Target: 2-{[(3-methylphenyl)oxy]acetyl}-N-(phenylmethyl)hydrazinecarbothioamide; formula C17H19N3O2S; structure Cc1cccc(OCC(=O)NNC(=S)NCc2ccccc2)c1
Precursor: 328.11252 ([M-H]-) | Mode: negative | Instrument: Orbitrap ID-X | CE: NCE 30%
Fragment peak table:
328.11154[3], 186.06642[6], 179.08182[31], 163.03276[3], 107.04967[100], 106.06566[5], 71.97821[16], 57.97513[6]
